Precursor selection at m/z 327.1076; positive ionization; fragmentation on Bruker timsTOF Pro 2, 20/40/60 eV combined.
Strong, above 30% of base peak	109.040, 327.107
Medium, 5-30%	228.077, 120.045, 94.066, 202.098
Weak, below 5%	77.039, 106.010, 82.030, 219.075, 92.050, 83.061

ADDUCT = [M+H]+
FORMULA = C14H13F3N4O2
SMILES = Cc1[nH]ncc1C(=O)Nc1ccc(C(=O)NCC(F)(F)F)cc1
